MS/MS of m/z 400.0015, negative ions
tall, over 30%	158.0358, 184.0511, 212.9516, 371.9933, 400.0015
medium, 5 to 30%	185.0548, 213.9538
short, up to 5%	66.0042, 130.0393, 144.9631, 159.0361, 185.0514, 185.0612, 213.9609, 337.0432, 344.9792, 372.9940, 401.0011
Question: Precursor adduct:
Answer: [M-H]-
Question: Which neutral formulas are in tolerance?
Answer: C14H12ClN3O7S (+0.8 ppm), C21H8FN3OS2 (-1.3 ppm), C17H9Cl2N5O3 (+1.3 ppm), C11H9ClF4N5O3P (+5.0 ppm), C16H5F6N3OS (+7.5 ppm); 220 CHNOPSFCl formulas within 10 ppm
Question: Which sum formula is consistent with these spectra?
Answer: C17H9Cl2N5O3
Question: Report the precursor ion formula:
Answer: C17H8Cl2N5O3-
Question: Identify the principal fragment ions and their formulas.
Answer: 212.9516 C9H3Cl2O2-
Question: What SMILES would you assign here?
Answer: o1c(C(=O)Nc2ccc(-n3ncnn3)cc2)cc(=O)c2cc(Cl)cc(Cl)c12
Question: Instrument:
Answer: Bruker timsTOF Pro 2
Question: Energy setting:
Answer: 20 eV
Question: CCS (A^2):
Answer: 192.2
